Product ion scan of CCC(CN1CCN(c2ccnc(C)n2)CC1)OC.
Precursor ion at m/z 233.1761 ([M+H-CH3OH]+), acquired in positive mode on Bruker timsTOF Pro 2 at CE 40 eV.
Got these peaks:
- tall, 30-100%: 94.0533 [C5H6N2+]; 95.0615 [C5H7N2+]; 109.0762; 122.0716 [C6H8N3+]; 123.0792 [C6H9N3+]; 136.0865 [C7H10N3+]; 137.0949 [C7H11N3+]
- medium, 5-30%: 109.0643 [C5H7N3+]
CCS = 159.2
